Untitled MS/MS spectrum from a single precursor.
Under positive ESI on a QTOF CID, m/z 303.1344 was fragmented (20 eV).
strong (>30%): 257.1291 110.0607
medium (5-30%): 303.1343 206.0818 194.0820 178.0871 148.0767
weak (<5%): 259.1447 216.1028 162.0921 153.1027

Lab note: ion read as [M+H]+, so M = 303.1344 - 1.0073 = 302.1271 Da.
Exam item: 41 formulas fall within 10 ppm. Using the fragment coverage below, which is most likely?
C9H18N8O2S -0.7 ppm, 100%
C16H18N2O4 +1.5 ppm, 100%
C11H19ClN6O2 +4.4 ppm, 100%
C10H19N6O3P +5.0 ppm, 100%
C9H15FN8O3 +6.6 ppm, 100%
Tied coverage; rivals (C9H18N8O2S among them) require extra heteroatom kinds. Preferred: C16H18N2O4, +1.5 ppm, RDBE 9.
The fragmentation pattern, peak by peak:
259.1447 C15H19N2O2+, loss of carbon dioxide (CO2)
257.1291 C15H17N2O2+, loss of formic acid (or H2O + CO) (CH2O2)
206.0818 C11H12NO3+, loss of C5H7NO
194.0820 C10H12NO3+, loss of C6H7NO
178.0871 C10H12NO2+, loss of C6H7NO2
148.0767 C9H10NO+, loss of C7H9NO3
110.0607 C6H8NO+, loss of C10H11NO3
Cleavage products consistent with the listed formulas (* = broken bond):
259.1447 *C1c2ccccc2OCCN1Cc1ncc(CC)o1
257.1291 *C1c2ccccc2OCCN1Cc1ncc(CC)o1
206.0818 *CN1CCOc2ccccc2C1C(=O)O
194.0820 *N1CCOc2ccccc2C1C(=O)O
The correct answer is 4-[(5-ethyl-1,3-oxazol-2-yl)methyl]-2,3,4,5-tetrahydro-1,4-benzoxazepine-5-carboxylic acid, C16H18N2O4, SMILES CCc1cnc(CN2CCOc3ccccc3C2C(=O)O)o1.
